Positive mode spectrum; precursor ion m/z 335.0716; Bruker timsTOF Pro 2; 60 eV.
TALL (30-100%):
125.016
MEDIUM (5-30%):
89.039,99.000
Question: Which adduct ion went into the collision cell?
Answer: [M+H]+
Question: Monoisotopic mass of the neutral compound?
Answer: 334.0640
Question: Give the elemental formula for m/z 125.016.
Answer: C7H6Cl+
Question: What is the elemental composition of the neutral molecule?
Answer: C17H16Cl2N2O
Question: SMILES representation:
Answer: O=C(NC1CC1)c1ccc(NCc2ccccc2Cl)cc1Cl
